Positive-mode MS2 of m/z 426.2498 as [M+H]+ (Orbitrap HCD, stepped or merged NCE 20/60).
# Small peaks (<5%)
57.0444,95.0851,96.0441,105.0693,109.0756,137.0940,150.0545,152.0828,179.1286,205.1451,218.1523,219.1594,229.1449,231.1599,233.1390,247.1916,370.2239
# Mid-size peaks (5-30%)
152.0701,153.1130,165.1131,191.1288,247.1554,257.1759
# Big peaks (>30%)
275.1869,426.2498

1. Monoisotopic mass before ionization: 425.2427
2. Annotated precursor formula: C23H32N5O3+
3. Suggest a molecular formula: C23H31N5O3
4. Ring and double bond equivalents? 11
5. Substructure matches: amide; aniline nitrogen; benzene ring; piperidine; pyrimidine
6. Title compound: N-(2,3-dihydro-1,4-benzodioxin-6-yl)-3-{1-[6-(propylamino)pyrimidin-4-yl]piperidin-4-yl}propanamide
7. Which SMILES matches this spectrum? CCCNc1cc(N2CCC(CCC(=O)Nc3ccc4c(c3)OCCO4)CC2)ncn1
